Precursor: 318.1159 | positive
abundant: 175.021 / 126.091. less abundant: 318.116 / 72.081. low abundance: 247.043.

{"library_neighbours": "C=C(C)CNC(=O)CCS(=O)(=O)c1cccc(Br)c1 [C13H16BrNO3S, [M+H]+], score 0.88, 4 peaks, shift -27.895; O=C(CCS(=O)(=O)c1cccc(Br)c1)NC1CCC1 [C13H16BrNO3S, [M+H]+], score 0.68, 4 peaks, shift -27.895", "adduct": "[M+H]+", "candidate_formulas": "C8H21FN5O3PS (-0.2 ppm), C17H19NO3S (+0.2 ppm), C12H20ClN5OS (+2.9 ppm), C11H25Cl2N3OS (-2.9 ppm); 24 CHNOPSFCl formulas within 5 ppm", "formula": "C17H19NO3S", "fragments": "175.021 C10H7OS+; 126.091 C7H12NO+; 72.081 C4H10N+", "groups": "amide, sulfone, benzene ring, pyrrolidine", "smiles": "C1CCN(C(=O)CCS(=O)(=O)c2ccc3ccccc3c2)C1", "instrument": "Orbitrap ID-X", "collision_energy": "NCE 30"}
